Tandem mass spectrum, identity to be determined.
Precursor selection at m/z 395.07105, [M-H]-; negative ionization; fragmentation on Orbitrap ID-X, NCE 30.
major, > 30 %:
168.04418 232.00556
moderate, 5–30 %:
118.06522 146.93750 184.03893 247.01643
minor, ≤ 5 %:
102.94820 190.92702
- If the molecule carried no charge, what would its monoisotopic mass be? 396.0780
- Deduce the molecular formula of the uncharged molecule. C20H16N2O5S
- Degree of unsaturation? 14
- SMILES: c1ccccc1CC(NS(=O)(=O)c1ccc2c3c(cccc13)C(=O)N2)C(=O)O
